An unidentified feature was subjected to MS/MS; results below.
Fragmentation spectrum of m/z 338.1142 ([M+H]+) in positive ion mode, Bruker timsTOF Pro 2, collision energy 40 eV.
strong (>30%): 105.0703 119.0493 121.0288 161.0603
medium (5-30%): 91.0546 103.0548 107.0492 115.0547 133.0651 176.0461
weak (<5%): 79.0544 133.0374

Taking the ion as [M+H]+, the neutral mass is 338.1142 - 1.0073 = 337.1069 Da.
Neutral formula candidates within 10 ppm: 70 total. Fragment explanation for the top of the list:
C11H15N9O2S -0.1 ppm, 100%
C15H16FN3O5 -1.4 ppm, 100%
C18H15N3O4 +2.0 ppm, 100%
C16H20NO5P -2.9 ppm, 100%
Candidate C18H15N3O4 preferred (+2.0 ppm, RDBE 13); candidates such as C11H15N9O2S achieve the same coverage only with more heteroatom kinds.
Given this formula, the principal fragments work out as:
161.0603 C10H9O2+, loss of C8H7N3O2
133.0651 C9H9O+, loss of C9H7N3O3
121.0288 C7H5O2+, loss of C11H11N3O2
119.0493 C8H7O+, loss of C10H9N3O3
115.0547 C9H7+, loss of C9H9N3O4
105.0703 C8H9+, loss of C10H7N3O4
91.0546 C7H7+, loss of C11H9N3O4
Annotation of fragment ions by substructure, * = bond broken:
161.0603 *C(=O)c1ccc(OCC=C)cc1
133.0651 *c1ccc(OCC=C)cc1
121.0288 *Oc1ccc(C(*)=O)cc1
Formula C18H15N3O4 - structure C=CCOc1ccc(C(=O)Nc2ccc(-c3noc(=O)[nH]3)cc2)cc1.
